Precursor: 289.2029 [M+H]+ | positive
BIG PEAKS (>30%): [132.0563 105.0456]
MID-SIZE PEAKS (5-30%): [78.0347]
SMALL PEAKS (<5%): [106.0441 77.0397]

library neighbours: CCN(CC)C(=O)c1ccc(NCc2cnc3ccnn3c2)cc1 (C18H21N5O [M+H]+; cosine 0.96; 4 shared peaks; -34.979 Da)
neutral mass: 288.1950
formula: C16H24N4O
fragments: 132.0563 C7H6N3+
rdbe: 7
groups: alcohol; secondary amine; pyridine; pyrazole
smiles: CC(C)n1ncc2cc(CNCC3(CCO)CC3)cnc21
instrument: Bruker timsTOF Pro 2
collision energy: 60 eV
ccs: 178.0
